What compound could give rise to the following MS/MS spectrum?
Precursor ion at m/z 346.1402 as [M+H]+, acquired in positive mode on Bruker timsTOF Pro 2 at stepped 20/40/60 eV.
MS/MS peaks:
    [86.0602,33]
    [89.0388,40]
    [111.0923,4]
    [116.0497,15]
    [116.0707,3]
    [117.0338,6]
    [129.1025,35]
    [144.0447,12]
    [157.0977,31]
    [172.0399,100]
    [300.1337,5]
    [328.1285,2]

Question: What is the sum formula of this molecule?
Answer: C17H19N3O5
Question: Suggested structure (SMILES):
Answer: CC(=O)NCCN(C(=O)c1ccc(-c2cnco2)cc1)C(C)C(=O)O
